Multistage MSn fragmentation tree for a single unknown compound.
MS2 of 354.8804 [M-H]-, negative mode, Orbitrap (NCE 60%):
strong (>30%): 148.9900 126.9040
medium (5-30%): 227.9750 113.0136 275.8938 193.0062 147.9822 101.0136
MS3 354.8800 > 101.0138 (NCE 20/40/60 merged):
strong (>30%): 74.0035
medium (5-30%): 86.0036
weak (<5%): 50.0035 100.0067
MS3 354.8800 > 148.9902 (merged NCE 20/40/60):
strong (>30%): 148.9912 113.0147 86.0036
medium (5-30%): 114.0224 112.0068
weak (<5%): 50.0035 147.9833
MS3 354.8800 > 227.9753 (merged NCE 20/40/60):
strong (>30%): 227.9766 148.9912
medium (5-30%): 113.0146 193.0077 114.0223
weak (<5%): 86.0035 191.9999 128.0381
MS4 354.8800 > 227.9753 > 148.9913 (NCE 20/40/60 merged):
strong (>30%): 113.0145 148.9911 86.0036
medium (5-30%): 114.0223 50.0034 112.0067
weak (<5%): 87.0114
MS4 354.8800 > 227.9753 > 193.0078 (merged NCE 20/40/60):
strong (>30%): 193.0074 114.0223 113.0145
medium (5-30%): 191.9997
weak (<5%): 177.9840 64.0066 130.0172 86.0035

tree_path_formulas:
C8H5ClIN2O2S- -(CH3IO2S)-> C7H2ClN2-
C8H5ClIN2O2S- -(I)-> C8H5ClN2O2S- -(CH3O2S)-> C7H2ClN2-
C8H5ClIN2O2S- -(I)-> C8H5ClN2O2S- -(Cl)-> C8H5N2O2S-
{"formula": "C8H6ClIN2O2S", "smiles": "c12cc(I)c(Cl)cc1[nH]c(S(C)(=O)=O)n2"}
